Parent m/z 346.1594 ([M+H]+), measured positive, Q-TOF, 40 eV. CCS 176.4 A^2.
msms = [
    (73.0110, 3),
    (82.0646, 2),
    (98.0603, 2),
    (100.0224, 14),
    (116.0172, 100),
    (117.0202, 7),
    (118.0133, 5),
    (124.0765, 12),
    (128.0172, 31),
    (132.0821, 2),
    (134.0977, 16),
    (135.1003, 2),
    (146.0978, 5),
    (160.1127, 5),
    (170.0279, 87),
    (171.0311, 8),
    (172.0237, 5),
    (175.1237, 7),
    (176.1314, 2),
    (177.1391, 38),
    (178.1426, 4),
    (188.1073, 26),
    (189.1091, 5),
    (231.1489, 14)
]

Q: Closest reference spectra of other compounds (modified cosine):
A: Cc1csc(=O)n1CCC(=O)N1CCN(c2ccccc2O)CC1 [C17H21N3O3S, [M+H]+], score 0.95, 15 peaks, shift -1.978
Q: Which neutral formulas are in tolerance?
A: C15H21F6NO (-1.8 ppm), C18H23N3O2S (+3.0 ppm), C20H21F2NO2 (-5.5 ppm), C13H28ClNO7 (-9.6 ppm), C15H25Cl2N5 (+9.9 ppm); 58 CHNOPSFCl formulas within 10 ppm
Q: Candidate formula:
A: C18H23N3O2S
Q: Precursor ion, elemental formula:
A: C18H24N3O2S+
Q: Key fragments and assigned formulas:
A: 188.1073 C12H14NO+, 177.1391 C11H17N2+, 170.0279 C7H8NO2S+, 128.0172 C5H6NOS+, 116.0172 C4H6NOS+
Q: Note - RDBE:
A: 9
Q: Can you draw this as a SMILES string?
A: Cc1cccc(N2CCN(C(=O)CCn3c(C)csc3=O)CC2)c1
